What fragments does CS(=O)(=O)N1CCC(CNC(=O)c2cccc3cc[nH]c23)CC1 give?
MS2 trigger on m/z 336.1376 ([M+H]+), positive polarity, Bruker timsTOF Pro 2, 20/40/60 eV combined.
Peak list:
# | MZ | Relative
:--- | :--- | :---
1 | 144.0449 | 100
2 | 116.0499 | 53
3 | 89.0388 | 6
4 | 118.0648 | 6
5 | 336.1378 | 6
CCS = 176.8
